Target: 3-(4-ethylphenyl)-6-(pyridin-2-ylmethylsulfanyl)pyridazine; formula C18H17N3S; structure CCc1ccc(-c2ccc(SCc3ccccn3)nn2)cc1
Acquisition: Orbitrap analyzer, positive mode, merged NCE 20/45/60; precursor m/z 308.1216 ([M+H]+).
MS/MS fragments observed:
> (65.038) 6
> (92.049) 6
> (117.057) 31
> (169.101) 6
> (217.089) 10
> (232.112) 7
> (246.128) 18
> (259.110) 7
> (274.134) 29
> (275.142) 33
> (308.121) 100
